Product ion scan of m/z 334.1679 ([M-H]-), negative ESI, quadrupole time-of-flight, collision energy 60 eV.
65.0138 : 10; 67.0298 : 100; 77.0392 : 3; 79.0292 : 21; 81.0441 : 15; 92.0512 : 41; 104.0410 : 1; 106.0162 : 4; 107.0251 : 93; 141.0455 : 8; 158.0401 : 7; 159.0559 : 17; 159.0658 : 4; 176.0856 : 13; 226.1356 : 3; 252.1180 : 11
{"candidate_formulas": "C19H21N5O (+1.7 ppm), C11H25N7O3S (+3.6 ppm), C18H26ClN3O (-3.8 ppm), C16H25N5OS (-8.4 ppm); 28 CHNOPSFCl formulas within 10 ppm", "formula": "C19H21N5O", "fragments": "252.1180 C15H14N3O-; 176.0856 C9H10N3O-; 107.0251 C5H3N2O-; 67.0298 C3H3N2-; 65.0138 C3HN2-", "groups": "amide, benzene ring, imidazole, pyrazole", "smiles": "O=C(Cn1ccnc1)Nc1cc(C2CCCC2)nn1-c1ccccc1", "name": "N-(3-cyclopentyl-1-phenyl-1H-pyrazol-5-yl)-2-(1H-imidazol-1-yl)acetamide"}
